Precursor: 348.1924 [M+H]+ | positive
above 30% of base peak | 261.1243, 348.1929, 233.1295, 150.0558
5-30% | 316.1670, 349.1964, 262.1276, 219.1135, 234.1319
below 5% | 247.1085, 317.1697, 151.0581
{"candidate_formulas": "C18H25N3O4 (+1.8 ppm), C19H21N7 (-2.1 ppm), C16H30NO5P (-3.0 ppm), C13H23F2N7O2 (-8.7 ppm); 34 CHNOPSFCl formulas within 10 ppm", "formula": "C18H25N3O4", "fragments": "316.1670 C17H22N3O3+; 261.1243 C14H17N2O3+; 233.1295 C13H17N2O2+; 219.1135 C12H15N2O2+; 150.0558 C8H8NO2+", "neutral_losses": "CH4O (methanol) to 316.1670; C4H9NO (morpholine) to 261.1243", "groups": "amide, methoxy, pyridine, piperidine, morpholine", "smiles": "COc1nc(C)ccc1C(=O)N1CCCCC1C(=O)N1CCOCC1", "name": "4-[1-(2-methoxy-6-methylpyridine-3-carbonyl)piperidine-2-carbonyl]morpholine", "instrument": "Bruker timsTOF Pro 2", "collision_energy": "20 eV", "ccs": "183.6"}
